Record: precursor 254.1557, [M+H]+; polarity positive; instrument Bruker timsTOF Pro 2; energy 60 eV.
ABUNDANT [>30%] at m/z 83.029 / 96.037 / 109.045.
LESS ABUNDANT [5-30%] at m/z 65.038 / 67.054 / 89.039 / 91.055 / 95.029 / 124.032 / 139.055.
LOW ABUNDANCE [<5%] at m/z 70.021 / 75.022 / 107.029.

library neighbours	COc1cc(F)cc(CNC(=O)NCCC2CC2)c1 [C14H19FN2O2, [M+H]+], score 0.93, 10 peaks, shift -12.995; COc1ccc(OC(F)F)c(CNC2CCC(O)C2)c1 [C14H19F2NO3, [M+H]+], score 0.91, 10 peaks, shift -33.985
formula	C14H20FNO2
fragments	109.045 C7H6F+; 96.037 C6H5F+; 83.029 C5H4F+
name	N-[(2-fluoro-5-methoxyphenyl)methyl]-1-(methoxymethyl)cyclobutan-1-amine
smiles	COCC1(NCc2cc(OC)ccc2F)CCC1
